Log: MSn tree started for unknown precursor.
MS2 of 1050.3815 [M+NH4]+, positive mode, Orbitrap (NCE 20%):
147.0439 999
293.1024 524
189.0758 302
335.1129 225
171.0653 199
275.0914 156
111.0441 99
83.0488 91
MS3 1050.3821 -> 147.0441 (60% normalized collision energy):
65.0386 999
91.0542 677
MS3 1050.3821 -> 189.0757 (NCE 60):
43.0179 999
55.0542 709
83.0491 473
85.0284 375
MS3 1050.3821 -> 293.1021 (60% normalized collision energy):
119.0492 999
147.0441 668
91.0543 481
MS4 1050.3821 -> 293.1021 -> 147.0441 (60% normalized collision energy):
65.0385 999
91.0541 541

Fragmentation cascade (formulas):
C49H64NO24+ -(C40H57NO22)-> C9H7O2+
C49H64NO24+ -(C41H51NO19)-> C8H13O5+
Question: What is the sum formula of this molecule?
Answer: C49H60O24
Question: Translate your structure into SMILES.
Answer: CC(=O)OC1C(C)OC(OC2C(C)OC(OC3C(C)OC(c4c(O)cc(OC5OC(CO)C(O)C5O)c(C(=O)CCc5ccc(O)cc5)c4O)C(O)C3O)C(O)C2OC(=O)C=Cc2ccc(O)cc2)C(O)C1O
